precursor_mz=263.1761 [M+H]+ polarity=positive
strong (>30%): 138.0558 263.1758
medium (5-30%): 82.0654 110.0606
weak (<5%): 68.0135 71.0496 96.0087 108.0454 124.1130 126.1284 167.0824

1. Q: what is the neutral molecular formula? C15H22N2O2
2. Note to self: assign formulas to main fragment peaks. 138.0558 C7H8NO2+; 110.0606 C6H8NO+; 82.0654 C5H8N+
3. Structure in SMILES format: C(C)(C)c1ocnc1C(=O)N1CC2CCCCC2C1
4. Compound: 2-[5-(propan-2-yl)-1,3-oxazole-4-carbonyl]-octahydro-1H-isoindole
5. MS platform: Bruker timsTOF Pro 2
6. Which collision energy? 20/40/60 eV combined
7. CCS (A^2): 162.0
